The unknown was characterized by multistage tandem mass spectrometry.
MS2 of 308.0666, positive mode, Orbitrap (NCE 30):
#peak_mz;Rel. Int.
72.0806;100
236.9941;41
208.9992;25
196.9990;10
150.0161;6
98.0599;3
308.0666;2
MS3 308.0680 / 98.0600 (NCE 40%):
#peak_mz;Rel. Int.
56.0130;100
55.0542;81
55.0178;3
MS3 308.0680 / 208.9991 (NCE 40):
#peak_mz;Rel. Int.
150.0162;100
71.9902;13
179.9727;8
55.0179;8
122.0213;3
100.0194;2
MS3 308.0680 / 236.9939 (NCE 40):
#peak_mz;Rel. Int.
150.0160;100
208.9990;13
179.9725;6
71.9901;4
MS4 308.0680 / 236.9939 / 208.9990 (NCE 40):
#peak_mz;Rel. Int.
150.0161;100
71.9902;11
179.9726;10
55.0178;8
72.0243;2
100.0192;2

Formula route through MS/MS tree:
C11H13F3N3O2S+, minus C6H5F3N2OS gives C5H8NO+
C11H13F3N3O2S+, minus C5H9NO gives C6H4F3N2OS+
C11H13F3N3O2S+, minus C4H9N gives C7H4F3N2O2S+, minus CO gives C6H4F3N2OS+
{"adduct": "[M+H]+", "formula": "C11H12F3N3O2S", "smiles": "O=C(CSc1nc(=O)cc(C(F)(F)F)[nH]1)N1CCCC1"}
